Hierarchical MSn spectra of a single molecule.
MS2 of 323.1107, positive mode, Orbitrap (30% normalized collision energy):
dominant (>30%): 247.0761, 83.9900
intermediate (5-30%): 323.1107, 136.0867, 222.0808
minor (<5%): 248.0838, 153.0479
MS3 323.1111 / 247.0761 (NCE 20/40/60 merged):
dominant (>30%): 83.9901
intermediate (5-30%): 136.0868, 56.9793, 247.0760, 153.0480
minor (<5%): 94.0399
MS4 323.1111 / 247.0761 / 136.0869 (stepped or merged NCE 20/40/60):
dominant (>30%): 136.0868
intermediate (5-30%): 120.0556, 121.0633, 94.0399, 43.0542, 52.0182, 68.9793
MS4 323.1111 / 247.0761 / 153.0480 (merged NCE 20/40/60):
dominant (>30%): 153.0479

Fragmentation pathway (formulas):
C13H19N6S2+, minus C3H8S gives C10H11N6S+
Adduct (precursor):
[M+H]+
What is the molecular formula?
C13H18N6S2
Structural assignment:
CCCSCc1nnc2sc(-c3cc(C(C)C)[nH]n3)nn12
